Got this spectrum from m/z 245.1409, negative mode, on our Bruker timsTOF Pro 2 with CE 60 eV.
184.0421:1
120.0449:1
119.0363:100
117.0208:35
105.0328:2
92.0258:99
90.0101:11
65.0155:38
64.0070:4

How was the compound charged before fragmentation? [M-H]-. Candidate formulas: C13H18N4O (+0.5 ppm), C13H26S2 (+2.4 ppm), C8H18F4N4 (+5.8 ppm), C12H23ClN2O (-7.0 ppm); 7 CHNOPSFCl formulas within 10 ppm. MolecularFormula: C13H18N4O. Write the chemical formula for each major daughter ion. 119.0363 C5H3N4-, 117.0208 C5HN4-, 92.0258 C4H2N3-, 90.0101 C4N3-. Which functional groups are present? alcohol; nitrile. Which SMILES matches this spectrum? CC(C)C(O)C1(CNc2cnc(C#N)cn2)CC1.
